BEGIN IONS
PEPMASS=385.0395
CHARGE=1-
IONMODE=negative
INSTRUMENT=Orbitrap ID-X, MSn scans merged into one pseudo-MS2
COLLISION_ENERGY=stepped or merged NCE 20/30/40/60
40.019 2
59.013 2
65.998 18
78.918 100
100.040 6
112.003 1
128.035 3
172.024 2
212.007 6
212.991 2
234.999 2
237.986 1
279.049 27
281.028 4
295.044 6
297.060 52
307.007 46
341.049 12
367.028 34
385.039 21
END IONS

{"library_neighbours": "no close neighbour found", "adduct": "[M-H]-", "neutral_mass": "386.0477", "formula": "C15H19BrN2O5", "fragments": "367.028 C15H16BrN2O4-; 341.049 C14H18BrN2O3-; 307.007 C13H12BrN2O2-; 297.060 C13H18BrN2O-; 279.049 C13H16BrN2-; 212.007 C9H11BrN-; 78.918 Br-; 65.998 C3NO-", "diagnostic_ions": "78.918 = bromide", "class": "Carboxylic acids and derivatives / Amino acids, peptides, and analogues", "groups": "carboxylic acid; amide; tertiary amine; benzene ring; aryl bromide", "smiles": "OC(=O)CN(CC(=O)O)CC(=O)Nc1c(C)cc(C)c(Br)c1C", "name": "Mebrofenin"}
